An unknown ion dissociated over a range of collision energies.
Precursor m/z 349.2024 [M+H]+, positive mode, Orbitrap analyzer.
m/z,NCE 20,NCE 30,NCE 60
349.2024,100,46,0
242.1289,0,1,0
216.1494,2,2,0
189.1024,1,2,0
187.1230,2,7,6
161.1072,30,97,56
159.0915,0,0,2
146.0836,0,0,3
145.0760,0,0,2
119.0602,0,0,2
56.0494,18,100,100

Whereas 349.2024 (C21H25N4O+) is the most intense fragment under gentle conditions, 56.0494 (C3H6N+) prevails under harsh ones.
Q: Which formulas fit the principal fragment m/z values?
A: 161.1072 C10H13N2+; 56.0494 C3H6N+
Q: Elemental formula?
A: C21H24N4O
Q: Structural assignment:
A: Cc1ccc(NC(=O)N2CC(n3c(C(C)C)nc4ccccc43)C2)cc1
